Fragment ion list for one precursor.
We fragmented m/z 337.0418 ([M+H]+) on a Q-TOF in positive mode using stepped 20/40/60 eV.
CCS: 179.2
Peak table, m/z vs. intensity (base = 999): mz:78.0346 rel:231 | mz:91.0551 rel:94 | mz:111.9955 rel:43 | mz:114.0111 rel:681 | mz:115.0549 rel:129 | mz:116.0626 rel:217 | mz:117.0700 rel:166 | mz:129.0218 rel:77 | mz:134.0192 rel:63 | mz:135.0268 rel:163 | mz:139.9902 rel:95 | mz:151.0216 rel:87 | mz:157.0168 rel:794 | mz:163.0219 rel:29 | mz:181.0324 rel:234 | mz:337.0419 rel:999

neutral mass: 336.0335
precursor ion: C15H14ClN2O3S+
fragments: 181.0324 C9H9O2S+, 157.0168 C6H6ClN2O+, 135.0268 C8H7S+, 117.0700 C9H9+, 116.0626 C9H8+, 115.0549 C9H7+, 114.0111 C5H5ClN+, 78.0346 C5H4N+
diagnostic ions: 91.0551 = benzyl/tropylium
formula: C15H13ClN2O3S
rdbe: 10
groups: amide, benzene ring, pyridine, aryl chloride
smiles: O=C(NC1CCS(=O)(=O)c2ccccc21)c1ccncc1Cl
